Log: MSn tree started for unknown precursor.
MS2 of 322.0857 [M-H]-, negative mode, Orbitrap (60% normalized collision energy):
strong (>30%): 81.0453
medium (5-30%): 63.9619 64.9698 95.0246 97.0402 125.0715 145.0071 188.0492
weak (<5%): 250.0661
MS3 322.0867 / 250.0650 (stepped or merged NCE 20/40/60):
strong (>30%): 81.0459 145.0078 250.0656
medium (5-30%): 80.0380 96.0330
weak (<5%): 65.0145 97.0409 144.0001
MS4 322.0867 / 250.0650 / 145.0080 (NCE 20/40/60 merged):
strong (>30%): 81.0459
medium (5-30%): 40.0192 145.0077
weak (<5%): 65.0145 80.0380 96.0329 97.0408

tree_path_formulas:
C14H16N3O4S-, minus C3H4O2 gives C11H12N3O2S-, minus C7H7N gives C4H5N2O2S-
Formula: C14H17N3O4S
Smiles: O=C(O)c1ccc(CNS(=O)(=O)c2cn(CC)c(C)n2)cc1
